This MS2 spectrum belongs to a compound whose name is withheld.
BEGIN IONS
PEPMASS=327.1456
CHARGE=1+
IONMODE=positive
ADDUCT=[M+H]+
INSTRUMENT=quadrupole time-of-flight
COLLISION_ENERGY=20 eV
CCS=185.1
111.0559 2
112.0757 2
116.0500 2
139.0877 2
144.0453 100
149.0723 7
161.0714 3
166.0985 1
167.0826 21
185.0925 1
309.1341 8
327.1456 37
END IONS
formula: C17H18N4O3
name: 4-cyano-2-methyl-N-[(3S,4S)-4-[(1-methyl-1H-pyrazol-4-yl)oxy]oxolan-3-yl]benzamide
smiles: Cc1cc(C#N)ccc1C(=O)NC1COCC1Oc1cnn(C)c1
